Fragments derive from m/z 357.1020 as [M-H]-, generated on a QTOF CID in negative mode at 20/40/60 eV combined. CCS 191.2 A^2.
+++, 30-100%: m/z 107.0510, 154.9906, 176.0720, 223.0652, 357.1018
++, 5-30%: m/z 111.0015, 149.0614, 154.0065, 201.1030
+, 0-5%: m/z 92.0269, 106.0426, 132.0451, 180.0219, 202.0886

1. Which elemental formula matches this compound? C19H19ClN2O3
2. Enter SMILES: Cc1ccc(C(=O)N2CCN(C(=O)c3ccc(Cl)cc3)CC2)c(O)c1
